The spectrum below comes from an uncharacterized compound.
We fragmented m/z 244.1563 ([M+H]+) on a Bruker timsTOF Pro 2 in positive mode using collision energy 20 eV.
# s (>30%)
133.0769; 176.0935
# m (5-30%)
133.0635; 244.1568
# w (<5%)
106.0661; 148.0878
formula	C13H17N5
smiles	Cc1ccc(-n2nnnc2NC2CCCC2)cc1
name	N-cyclopentyl-1-(4-methylphenyl)-1H-1,2,3,4-tetrazol-5-amine
